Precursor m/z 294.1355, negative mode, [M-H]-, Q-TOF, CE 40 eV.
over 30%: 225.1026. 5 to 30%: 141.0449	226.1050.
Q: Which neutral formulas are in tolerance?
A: C16H17N5O (-1.8 ppm), C13H26FNOS2 (-4.1 ppm), C16H22FNOS (+7.3 ppm), C8H18FN7O4 (+7.9 ppm), C15H22ClN3O (-8.0 ppm); 19 CHNOPSFCl formulas within 10 ppm
Q: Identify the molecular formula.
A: C16H17N5O
Q: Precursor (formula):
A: C16H16N5O-
Q: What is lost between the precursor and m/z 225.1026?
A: C2H3N3
Q: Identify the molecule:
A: 5-[(2S)-2-[(1H-1,2,3-triazol-1-yl)methyl]pyrrolidine-1-carbonyl]-1H-indole
Q: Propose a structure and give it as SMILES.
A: O=C(c1ccc2[nH]ccc2c1)N1CCCC1Cn1ccnn1
